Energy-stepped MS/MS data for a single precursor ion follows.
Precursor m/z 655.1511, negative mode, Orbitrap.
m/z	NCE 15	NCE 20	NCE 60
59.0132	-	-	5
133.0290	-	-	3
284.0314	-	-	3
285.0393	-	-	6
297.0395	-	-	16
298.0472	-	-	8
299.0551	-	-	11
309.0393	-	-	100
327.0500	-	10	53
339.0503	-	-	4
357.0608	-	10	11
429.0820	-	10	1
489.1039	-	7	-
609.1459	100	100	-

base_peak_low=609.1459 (C27H29O16-); base_peak_high=309.0393 (C17H9O6-)
Q: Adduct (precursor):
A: [M+HCOO]-
Q: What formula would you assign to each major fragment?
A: 609.1459 C27H29O16-; 357.0608 C18H13O8-; 327.0500 C17H11O7-; 309.0393 C17H9O6-; 299.0551 C16H11O6-; 297.0395 C16H9O6-
Q: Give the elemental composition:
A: C27H30O16
Q: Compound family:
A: Phenylpropanoids and polyketides > Flavonoids
Q: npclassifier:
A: Shikimates and Phenylpropanoids; Flavonoids; Flavones
Q: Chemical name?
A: 2''-O-beta-L-galactopyranosylorientin
Q: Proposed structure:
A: O=c1cc(-c2ccc(O)c(O)c2)oc2c(C3OC(CO)C(O)C(O)C3OC3OC(CO)C(O)C(O)C3O)c(O)cc(O)c12
